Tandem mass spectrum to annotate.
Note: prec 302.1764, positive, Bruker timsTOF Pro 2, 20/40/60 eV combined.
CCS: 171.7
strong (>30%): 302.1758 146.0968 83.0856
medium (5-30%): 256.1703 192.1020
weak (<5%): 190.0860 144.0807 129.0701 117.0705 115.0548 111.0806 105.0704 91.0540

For [M+H]+ the neutral molecule weighs 302.1764 - 1.0073 = 301.1691.
Entry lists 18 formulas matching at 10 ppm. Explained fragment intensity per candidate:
C9H25FN5O3P +4.0 ppm, 97%
C18H23NO3 +4.4 ppm, 99%
C8H21F2N7O3 +5.7 ppm, 95%
C13H21F2N5O -7.6 ppm, 92%
Scoring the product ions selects C18H23NO3 (mass error +4.4 ppm, RDBE 8).
The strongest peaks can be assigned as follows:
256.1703 C17H22NO+, loss of formic acid (or H2O + CO) (CH2O2)
192.1020 C11H14NO2+, loss of C7H10O
146.0968 C10H12N+, loss of C8H12O3
129.0701 C10H9+, loss of C8H15NO3
117.0705 C9H9+, loss of C9H15NO3
83.0856 C6H11+, loss of C12H13NO3
Give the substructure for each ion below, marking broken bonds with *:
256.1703 *C1(c2ccccc2)CCN(C(=O)C2(C)CCCC2)C1
192.1020 *N1CCC(C(=O)O)(c2ccccc2)C1
146.0968 *N1CCC(*)(c2ccccc2)C1
83.0856 *C1(C)CCCC1
Hence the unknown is CC1(C(=O)N2CCC(C(=O)O)(c3ccccc3)C2)CCCC1, corresponding to C18H23NO3.
